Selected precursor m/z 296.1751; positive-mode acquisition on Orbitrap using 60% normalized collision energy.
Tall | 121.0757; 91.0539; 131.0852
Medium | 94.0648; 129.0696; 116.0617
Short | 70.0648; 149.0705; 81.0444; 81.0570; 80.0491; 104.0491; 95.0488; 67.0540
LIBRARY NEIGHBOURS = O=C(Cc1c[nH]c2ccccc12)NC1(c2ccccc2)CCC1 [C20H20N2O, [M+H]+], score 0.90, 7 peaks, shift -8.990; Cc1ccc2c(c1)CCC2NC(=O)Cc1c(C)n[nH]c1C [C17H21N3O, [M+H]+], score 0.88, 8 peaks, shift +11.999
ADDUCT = [M+H]+
FORMULA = C18H21N3O
FRAGMENTS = 149.0705 C8H9N2O+, 131.0852 C10H11+, 129.0696 C10H9+, 121.0757 C7H9N2+, 116.0617 C9H8+, 94.0648 C6H8N+, 91.0539 C7H7+, 70.0648 C4H8N+
SMILES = C1CC(C(=O)N2CCCC2c2ccccc2)Cc2cn[nH]c21
